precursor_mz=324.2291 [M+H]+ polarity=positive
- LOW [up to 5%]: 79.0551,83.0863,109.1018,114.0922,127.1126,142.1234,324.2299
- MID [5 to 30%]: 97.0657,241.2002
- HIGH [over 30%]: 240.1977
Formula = C17H29N3O3
Precursor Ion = C17H30N3O3+
Smiles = Cc1noc(C(NC(C)CC2CCOCC2)C2CCOCC2)n1
Instrument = Bruker timsTOF Pro 2
Collision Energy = stepped 20/40/60 eV
Ccs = 177.9
